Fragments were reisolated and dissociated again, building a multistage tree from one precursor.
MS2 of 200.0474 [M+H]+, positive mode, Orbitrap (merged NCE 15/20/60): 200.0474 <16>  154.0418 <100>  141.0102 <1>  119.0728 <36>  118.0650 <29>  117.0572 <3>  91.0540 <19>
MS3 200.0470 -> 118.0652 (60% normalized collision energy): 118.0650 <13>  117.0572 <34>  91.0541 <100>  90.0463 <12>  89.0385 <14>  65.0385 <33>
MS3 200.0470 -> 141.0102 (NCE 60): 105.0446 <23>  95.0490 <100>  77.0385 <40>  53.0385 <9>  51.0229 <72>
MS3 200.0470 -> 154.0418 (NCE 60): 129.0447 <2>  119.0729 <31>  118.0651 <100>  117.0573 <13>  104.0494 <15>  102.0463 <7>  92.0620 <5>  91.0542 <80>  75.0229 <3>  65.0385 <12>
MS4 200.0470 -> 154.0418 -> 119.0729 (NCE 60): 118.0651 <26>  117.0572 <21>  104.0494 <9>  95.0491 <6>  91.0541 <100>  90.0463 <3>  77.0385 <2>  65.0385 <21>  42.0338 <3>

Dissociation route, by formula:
C9H11ClNO2+ -(CH3ClO2)-> C8H8N+
C9H11ClNO2+ -(C2H5NO)-> C7H6ClO+
C9H11ClNO2+ -(CH2O2)-> C8H9ClN+ -(Cl)-> C8H9N+
- MolecularFormula: C9H10ClNO2
- Identify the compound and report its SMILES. NC(Cc1ccccc1Cl)C(=O)O
